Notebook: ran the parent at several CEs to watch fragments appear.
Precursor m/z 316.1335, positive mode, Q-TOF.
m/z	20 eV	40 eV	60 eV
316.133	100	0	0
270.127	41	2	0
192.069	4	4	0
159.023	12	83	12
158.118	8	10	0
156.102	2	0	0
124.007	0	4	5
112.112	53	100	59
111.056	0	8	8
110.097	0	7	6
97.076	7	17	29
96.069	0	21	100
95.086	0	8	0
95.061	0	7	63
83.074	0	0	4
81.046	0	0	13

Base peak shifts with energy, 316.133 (C13H22N3O4S+) first, then 96.069 (C5H8N2+) at the top of the ramp.
ADDUCT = [M+H]+
FORMULA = C13H21N3O4S
NAME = 1-[(3,5-dimethyl-1H-pyrazol-4-yl)sulfonyl]azocane-2-carboxylic acid
SMILES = Cc1n[nH]c(C)c1S(=O)(=O)N1CCCCCCC1C(=O)O
